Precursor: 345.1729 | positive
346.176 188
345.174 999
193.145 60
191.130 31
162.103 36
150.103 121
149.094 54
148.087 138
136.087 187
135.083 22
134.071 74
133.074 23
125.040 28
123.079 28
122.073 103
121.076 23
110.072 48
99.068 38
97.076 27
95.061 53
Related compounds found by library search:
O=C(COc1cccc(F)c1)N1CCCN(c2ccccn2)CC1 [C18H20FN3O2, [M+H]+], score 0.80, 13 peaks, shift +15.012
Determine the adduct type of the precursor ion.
[M+H]+
Possible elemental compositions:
C18H21FN4O2 (+2.2 ppm), C12H23F3N4O4 (-4.4 ppm), C18H30ClO2P (-4.6 ppm), C20H24O5 (+9.4 ppm); 54 CHNOPSFCl formulas within 10 ppm
Formula:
C18H21FN4O2
Annotated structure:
Cc1ccc(N2CCCN(C(=O)COc3ccccc3F)CC2)nn1
MS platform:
Bruker timsTOF Pro 2
Which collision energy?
stepped 20/40/60 eV
CCS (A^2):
171.5
